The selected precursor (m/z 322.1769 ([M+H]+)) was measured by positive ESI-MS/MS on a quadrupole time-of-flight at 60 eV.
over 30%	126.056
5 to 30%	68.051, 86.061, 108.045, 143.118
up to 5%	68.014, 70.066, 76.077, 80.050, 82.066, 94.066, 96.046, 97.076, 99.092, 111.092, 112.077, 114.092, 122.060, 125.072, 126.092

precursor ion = C16H24N3O4+
fragments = 143.118 C7H15N2O+, 126.056 C6H8NO2+, 108.045 C6H6NO+, 86.061 C4H8NO+, 68.051 C4H6N+
formula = C16H23N3O4
rdbe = 7
smiles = Cc1cc(O)cc(=O)n1CCC(=O)N1CC2OCCN(C)C2C1
